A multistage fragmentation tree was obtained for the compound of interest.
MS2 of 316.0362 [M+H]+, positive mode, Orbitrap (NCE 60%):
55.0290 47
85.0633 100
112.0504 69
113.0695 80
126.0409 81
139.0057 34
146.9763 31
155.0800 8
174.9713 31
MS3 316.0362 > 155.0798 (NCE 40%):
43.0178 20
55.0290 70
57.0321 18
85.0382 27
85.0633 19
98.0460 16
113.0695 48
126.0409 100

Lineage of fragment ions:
C11H12Cl2N5O2+ -(C6H3Cl2O)-> C5H9N5O+
1. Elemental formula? C11H11Cl2N5O2
2. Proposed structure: CCn1nnc(NC(=O)COc2ccc(Cl)cc2Cl)n1
